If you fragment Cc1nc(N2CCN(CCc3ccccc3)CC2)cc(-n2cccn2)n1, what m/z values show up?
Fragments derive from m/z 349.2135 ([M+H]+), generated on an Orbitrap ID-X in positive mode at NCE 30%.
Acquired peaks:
strong (>30%): 202.1085
medium (5-30%): 228.1243 254.1651 349.2129
weak (<5%): 105.0697 148.1119 174.1278
